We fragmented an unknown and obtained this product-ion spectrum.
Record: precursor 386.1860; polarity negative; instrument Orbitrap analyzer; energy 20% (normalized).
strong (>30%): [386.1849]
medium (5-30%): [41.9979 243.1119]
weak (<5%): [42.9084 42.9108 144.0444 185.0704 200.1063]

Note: [M-H]- assumed; M = 386.1860 + 1.0073 = 387.1933 Da.
Only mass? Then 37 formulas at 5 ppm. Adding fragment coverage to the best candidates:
C10H30N9O3PS +0.7 ppm, 82%
C14H23F2N9O2 -2.6 ppm, 86%
C24H25N3O2 -3.6 ppm, 86%
C15H27FN7O2P -3.9 ppm, 86%
Result: C24H25N3O2 (-3.6 ppm, RDBE 14). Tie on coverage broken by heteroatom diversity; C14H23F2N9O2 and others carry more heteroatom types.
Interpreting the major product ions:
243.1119 C14H15N2O2-, loss of C10H9N
185.0704 C11H9N2O-, loss of C13H15NO
41.9979 CNO-, loss of C23H24N2O; cyanate
Fragment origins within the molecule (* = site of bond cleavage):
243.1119 *NC(=O)c1cn(CC(C)C)c(=O)c2ccccc12
185.0704 *C(=O)NCCc1c[nH]c2ccccc12
The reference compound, CC(C)Cn1cc(C(=O)NCCc2c[nH]c3ccccc23)c2ccccc2c1=O, has the formula C24H25N3O2.
Class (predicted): Isoquinolones and derivatives
